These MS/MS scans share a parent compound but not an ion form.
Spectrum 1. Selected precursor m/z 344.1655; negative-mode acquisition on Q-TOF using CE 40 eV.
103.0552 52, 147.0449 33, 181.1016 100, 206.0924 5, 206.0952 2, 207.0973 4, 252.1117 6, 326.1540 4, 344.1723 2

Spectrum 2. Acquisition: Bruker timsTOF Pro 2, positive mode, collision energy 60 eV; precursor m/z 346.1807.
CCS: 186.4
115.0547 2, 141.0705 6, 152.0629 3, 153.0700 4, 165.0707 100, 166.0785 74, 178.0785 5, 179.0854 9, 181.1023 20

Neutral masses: 345.1728 from 344.1655 as [M-H]-; 345.1734 from 346.1807 as [M+H]+.
FORMULA	C23H23NO2
FRAGMENTS	from the [M-H]- precursor, 326.1540 C23H20NO-, 181.1016 C14H13-, 147.0449 C9H7O2-, 103.0552 C8H7-
SMILES	Cc1ccc(-c2cccc(CNC(Cc3ccccc3)C(=O)O)c2)cc1
